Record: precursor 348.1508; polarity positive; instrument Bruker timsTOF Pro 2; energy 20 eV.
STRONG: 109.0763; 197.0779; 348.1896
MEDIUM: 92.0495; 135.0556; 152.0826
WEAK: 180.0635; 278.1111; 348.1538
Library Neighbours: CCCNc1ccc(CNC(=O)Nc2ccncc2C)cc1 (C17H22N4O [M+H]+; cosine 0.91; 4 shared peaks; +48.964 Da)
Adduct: [M+H]+
Formula: C18H19F2N3O2
Smiles: O=C(NCc1ccccn1)NC1CCCc2cc(OC(F)F)ccc21
